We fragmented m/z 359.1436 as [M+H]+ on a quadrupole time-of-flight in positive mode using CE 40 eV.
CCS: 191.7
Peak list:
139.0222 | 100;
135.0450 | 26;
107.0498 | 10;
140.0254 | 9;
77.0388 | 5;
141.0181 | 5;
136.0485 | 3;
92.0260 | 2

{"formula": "C19H22N2O3S", "smiles": "COc1cccc(C(=O)N2CCN(C(=O)c3cc(C)c(C)s3)CC2)c1"}
